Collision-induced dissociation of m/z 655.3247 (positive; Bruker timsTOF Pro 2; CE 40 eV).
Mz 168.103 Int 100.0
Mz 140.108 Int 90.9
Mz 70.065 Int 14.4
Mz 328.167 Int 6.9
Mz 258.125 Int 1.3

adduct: [2M+H]+
neutral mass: 327.1583
formula: C18H21N3O3
fragments: 328.167 C18H22N3O3+; 168.103 C9H14NO2+; 140.108 C8H14NO+; 70.065 C4H8N+
smiles: CC(C)C(=O)N1CCCC1C(=O)Nc1cccc(-c2ncco2)c1
